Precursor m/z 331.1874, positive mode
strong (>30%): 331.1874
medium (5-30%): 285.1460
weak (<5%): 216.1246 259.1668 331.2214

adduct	[M+H]+
neutral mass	330.1804
candidate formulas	C16H22N6O2 (-0.9 ppm), C18H25F3O2 (-1.6 ppm), C11H23ClN10 (+1.7 ppm), C15H26N2O6 (+3.1 ppm); 15 CHNOPSFCl formulas within 5 ppm
formula	C16H22N6O2
neutral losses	C2H6O (ethanol) to 285.1460
smiles	CCOC(=O)N1CCN(c2nccnc2-n2nc(C)cc2C)CC1
instrument	Orbitrap ID-X
collision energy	NCE 20
